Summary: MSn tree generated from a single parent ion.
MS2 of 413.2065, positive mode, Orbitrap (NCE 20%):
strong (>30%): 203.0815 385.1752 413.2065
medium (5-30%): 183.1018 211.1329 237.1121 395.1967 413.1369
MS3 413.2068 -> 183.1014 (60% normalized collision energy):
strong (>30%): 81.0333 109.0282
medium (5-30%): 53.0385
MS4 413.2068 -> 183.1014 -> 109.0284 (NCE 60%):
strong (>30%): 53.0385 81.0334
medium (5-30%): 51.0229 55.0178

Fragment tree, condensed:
C23H29N2O5+ -(C13H14N2O2)-> C10H15O3+
State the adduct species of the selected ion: [M+H]+. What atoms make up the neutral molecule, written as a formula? C23H28N2O5. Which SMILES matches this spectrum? CCOc1cc(C(=O)Nc2cccc(N3CCCC3=O)c2)cc(OCC)c1OCC.
